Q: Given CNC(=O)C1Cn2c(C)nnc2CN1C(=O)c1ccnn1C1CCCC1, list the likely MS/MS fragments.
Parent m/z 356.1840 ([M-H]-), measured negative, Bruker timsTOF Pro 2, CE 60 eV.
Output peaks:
idx	mass/charge	Rel. Int.
1	67.031	18
2	82.041	3
3	97.041	10
4	107.036	10
5	108.058	4
6	108.082	11
7	125.035	100
8	136.052	5
CCS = 185.1
